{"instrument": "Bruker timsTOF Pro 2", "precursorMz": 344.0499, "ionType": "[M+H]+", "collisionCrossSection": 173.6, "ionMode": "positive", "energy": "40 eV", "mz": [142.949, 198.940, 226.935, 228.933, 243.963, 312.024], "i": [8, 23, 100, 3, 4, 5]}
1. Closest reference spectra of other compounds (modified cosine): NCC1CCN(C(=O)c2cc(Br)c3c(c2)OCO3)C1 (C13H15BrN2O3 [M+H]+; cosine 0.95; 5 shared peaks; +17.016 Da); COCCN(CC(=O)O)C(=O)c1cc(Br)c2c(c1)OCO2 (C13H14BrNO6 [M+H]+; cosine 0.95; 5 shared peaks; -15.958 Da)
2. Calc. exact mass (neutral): 343.0419
3. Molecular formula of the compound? C14H18BrNO4
4. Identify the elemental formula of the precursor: C14H19BrNO4+
5. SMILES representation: COCC(NC(=O)c1cc(Br)cc(C(=O)O)c1)C(C)C
